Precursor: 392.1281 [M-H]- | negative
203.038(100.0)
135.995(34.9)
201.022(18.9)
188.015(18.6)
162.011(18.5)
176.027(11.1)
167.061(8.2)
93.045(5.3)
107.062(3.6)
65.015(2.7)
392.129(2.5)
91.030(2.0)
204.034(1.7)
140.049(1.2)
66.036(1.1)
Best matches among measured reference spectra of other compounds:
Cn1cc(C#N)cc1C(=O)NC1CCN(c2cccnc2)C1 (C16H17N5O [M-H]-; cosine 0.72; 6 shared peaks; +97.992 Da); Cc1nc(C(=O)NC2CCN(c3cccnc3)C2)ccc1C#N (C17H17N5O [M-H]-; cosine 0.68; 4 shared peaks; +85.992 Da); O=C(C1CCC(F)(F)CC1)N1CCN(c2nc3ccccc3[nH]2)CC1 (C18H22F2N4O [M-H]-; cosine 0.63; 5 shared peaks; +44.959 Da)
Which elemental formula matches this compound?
C21H20ClN5O
Predicted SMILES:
Cc1cc(C(=O)NC2CCN(c3ccccn3)C2)nc(-c2ccc(Cl)cc2)n1
Instrument:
Bruker timsTOF Pro 2
CE:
40 eV
CCS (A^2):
207.9
